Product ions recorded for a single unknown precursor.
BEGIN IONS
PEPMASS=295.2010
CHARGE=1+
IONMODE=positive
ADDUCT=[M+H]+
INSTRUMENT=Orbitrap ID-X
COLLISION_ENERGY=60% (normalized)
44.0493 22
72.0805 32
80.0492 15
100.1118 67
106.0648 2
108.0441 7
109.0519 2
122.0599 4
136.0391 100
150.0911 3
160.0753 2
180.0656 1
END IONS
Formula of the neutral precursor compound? C16H26N2O3. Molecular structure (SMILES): CCCOc1cc(N)ccc1C(=O)OCCN(CC)CC. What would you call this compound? Propoxycaine.
